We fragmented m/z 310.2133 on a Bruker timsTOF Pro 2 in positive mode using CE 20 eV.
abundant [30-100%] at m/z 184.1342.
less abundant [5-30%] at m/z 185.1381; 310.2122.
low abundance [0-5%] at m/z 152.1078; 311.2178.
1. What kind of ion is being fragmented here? [M+H]+
2. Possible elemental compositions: C16H27N3O3 (+2.5 ppm), C14H24FN7 (-5.5 ppm), C16H30ClF2N (+8.2 ppm); 14 CHNOPSFCl formulas within 10 ppm
3. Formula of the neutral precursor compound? C16H27N3O3
4. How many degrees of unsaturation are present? 5
5. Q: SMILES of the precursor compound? COC1CCC2OCCN(Cc3nc(CC(C)C)no3)C2C1
